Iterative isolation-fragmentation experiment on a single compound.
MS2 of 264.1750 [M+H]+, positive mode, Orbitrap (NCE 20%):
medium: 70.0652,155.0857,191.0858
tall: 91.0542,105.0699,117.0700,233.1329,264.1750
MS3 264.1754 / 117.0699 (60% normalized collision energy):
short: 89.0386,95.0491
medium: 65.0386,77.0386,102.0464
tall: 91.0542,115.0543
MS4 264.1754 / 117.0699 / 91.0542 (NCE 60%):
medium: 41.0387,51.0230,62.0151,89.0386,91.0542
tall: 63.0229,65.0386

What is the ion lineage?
C19H22N+, minus C10H13N gives C9H9+, minus C2H2 gives C7H7+
{"formula": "C19H21N", "class": "Benzenoids / Dibenzocycloheptenes", "smiles": "CNCCC=C1c2ccccc2CCc2ccccc21", "name": "nortriptyline"}
